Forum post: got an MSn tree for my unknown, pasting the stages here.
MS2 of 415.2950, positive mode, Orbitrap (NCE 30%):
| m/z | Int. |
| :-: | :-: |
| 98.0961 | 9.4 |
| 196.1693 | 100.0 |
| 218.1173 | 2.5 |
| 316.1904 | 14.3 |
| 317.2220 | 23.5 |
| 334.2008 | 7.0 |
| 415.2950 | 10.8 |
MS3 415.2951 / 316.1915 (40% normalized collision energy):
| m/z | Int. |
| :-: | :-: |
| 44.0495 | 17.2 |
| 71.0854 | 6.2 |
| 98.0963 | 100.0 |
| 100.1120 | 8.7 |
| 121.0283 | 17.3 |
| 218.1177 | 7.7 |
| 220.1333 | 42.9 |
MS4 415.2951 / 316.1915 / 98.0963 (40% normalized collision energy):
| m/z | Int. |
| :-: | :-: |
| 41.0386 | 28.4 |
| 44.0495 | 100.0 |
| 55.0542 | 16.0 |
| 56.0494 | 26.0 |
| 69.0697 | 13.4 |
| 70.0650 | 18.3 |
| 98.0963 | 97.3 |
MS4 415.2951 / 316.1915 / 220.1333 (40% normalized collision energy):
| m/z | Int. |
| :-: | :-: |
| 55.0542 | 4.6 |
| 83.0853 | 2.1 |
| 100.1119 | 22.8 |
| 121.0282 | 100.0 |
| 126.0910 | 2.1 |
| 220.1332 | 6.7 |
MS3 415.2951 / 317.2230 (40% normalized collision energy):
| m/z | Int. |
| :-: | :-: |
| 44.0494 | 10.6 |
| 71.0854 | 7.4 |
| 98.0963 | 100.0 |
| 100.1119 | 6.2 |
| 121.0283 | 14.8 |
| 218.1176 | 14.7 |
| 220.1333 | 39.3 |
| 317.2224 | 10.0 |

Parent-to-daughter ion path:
C25H39N2O3+, minus C6H13N gives C19H26NO3+, minus C13H14O3 gives C6H12N+
C25H39N2O3+, minus C6H13N gives C19H26NO3+, minus C6H8O gives C13H18NO2+
C25H39N2O3+, minus C6H10O gives C19H29N2O2+
1. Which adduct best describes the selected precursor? [M+H]+
2. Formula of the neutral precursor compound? C25H38N2O3
3. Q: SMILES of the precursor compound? C(CC)(CC)C(=O)N1CCCC(COc2ccc(C(=O)N3CCC(C)CC3)cc2)C1
4. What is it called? 2-ETHYL-1-(3-{[4-(4-METHYLPIPERIDINE-1-CARBONYL)PHENOXY]METHYL}PIPERIDIN-1-YL)BUTAN-1-ONE
